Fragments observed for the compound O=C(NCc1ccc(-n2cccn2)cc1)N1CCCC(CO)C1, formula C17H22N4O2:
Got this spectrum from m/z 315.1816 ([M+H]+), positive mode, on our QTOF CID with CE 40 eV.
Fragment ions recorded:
<pre>
236.0295, 9
200.0798, 3
157.0774, 100
146.0814, 10
130.0662, 17
98.0980, 21
82.0310, 15
</pre>
